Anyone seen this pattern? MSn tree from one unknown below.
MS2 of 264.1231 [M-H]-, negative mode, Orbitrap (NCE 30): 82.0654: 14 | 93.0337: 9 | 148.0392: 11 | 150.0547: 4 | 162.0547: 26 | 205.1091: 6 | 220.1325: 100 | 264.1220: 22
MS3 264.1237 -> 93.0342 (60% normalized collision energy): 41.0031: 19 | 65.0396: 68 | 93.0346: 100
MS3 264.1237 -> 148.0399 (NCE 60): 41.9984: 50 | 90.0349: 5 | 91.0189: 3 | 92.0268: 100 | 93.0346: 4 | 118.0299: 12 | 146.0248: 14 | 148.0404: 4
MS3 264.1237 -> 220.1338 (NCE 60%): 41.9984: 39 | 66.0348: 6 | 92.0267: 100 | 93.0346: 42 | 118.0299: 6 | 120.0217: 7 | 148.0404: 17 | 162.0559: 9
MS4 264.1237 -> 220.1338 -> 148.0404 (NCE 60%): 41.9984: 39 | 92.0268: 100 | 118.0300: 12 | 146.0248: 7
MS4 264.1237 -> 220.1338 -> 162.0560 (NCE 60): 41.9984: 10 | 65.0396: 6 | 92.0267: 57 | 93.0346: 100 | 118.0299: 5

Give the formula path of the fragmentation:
C14H18NO4- -(C8H13NO3)-> C6H5O-
C14H18NO4- -(C6H12O2)-> C8H6NO2-
C14H18NO4- -(CO2)-> C13H18NO2- -(C5H12)-> C8H6NO2-
C14H18NO4- -(CO2)-> C13H18NO2- -(C4H10)-> C9H8NO2-
Based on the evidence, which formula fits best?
C14H19NO4
Which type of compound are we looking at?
Amino acids, peptides, and analogues
Report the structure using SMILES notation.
c1cc(OC)ccc1C(=O)NC(CC(C)C)C(=O)O
